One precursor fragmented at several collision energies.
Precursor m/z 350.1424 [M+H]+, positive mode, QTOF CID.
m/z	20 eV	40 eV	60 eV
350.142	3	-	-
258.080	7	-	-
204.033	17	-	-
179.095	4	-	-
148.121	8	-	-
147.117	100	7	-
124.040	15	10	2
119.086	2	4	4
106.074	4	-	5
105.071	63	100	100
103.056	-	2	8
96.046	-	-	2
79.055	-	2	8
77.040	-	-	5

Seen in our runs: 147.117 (C11H15+) tops the low-energy scan, 105.071 (C8H9+) tops the high-energy scan.
fragments: 204.033 C7H10NO4S+; 147.117 C11H15+; 124.040 C6H6NO2+; 105.071 C8H9+
formula: C18H23NO4S
smiles: Cc1ccccc1C(NC(=O)c1ccc(CS(C)(=O)=O)o1)C(C)C
name: 5-(methanesulfonylmethyl)-N-[2-methyl-1-(2-methylphenyl)propyl]furan-2-carboxamide
